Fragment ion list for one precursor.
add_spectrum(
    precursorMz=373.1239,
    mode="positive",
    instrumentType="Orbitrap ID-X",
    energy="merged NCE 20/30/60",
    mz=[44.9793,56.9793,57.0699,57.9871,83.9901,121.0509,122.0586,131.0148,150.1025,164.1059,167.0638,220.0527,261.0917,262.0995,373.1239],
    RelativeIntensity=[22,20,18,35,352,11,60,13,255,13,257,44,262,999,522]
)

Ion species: [M+H]+
What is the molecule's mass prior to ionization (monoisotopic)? 372.1169
Which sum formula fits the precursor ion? C17H18FN6OS+
Q: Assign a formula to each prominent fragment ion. 261.0917 C11H13N6S+
Give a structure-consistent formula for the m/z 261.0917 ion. C11H13N6S+
Suggest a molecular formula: C17H17FN6OS
Structure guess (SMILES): c1c(-c2nn3c(COc4ccc(F)cc4)nnc3s2)n[nH]c1CC(C)C
